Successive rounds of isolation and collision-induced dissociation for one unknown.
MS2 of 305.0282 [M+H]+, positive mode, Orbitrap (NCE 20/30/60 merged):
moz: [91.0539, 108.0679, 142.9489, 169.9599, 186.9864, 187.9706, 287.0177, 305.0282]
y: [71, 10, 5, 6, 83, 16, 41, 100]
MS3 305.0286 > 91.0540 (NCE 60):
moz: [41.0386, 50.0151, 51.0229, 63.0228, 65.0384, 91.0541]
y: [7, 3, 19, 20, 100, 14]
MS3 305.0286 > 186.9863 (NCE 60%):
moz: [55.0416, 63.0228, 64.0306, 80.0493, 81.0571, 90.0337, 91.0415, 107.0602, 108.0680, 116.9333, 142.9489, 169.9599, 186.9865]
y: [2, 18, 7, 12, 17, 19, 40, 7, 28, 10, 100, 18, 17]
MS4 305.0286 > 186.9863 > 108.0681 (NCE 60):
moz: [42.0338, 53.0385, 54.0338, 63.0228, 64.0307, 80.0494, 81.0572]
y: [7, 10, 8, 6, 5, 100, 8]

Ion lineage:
C14H14BrN2O+ -(C7H7BrN2O)-> C7H7+
C14H14BrN2O+ -(C8H6O)-> C6H8BrN2+ -(Br)-> C6H8N2+
formula	C14H13BrN2O
smiles	Cc1nc(NC(=O)Cc2ccccc2)ccc1Br
